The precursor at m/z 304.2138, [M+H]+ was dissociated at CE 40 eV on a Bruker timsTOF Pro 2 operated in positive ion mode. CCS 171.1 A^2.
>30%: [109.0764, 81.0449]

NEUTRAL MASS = 303.2059
FORMULA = C16H25N5O
FRAGMENTS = 109.0764 C6H9N2+; 81.0449 C4H5N2+
GROUPS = secondary amine; imidazole; pyrazole
SMILES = c1cn(CC)c(C2OCCCC2NCc2cnn(CC)c2)n1
